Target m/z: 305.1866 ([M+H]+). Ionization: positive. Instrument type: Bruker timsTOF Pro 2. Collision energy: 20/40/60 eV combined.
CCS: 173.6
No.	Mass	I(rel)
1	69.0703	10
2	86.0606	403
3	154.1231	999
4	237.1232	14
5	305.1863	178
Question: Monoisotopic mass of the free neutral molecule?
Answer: 304.1787
Question: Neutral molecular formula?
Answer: C17H24N2O3
Question: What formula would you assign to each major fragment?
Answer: 154.1231 C9H16NO+, 86.0606 C4H8NO+
Question: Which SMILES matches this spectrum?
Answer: Cc1ccc(NC(=O)C2COCCN2C2CCCC2)cc1O
